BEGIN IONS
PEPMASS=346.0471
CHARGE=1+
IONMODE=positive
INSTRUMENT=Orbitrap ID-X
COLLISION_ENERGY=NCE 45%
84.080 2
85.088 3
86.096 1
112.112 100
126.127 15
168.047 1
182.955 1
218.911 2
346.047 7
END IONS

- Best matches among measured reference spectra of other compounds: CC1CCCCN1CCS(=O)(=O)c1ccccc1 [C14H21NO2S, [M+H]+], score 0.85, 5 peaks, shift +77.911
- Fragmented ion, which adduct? [M+H]+
- Empirical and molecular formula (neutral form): C14H20BrNO2S
- Determine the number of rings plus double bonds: 5
- Translate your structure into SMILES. CC(CS(=O)(=O)c1ccc(Br)cc1)N1CCCCC1
